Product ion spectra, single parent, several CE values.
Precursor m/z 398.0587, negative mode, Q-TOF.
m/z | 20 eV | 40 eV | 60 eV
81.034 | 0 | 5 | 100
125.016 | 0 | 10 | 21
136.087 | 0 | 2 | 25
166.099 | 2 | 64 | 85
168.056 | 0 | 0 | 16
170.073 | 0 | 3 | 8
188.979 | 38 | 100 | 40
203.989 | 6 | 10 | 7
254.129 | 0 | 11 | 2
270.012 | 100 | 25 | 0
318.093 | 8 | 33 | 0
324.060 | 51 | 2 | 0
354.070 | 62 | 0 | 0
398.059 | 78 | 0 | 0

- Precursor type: [M-H]-
- Which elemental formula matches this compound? C16H18ClN3O5S
- In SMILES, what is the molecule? Cc1c(Cl)cc(S(=O)(=O)Nc2ccn(C3CCOCC3)n2)cc1C(=O)O
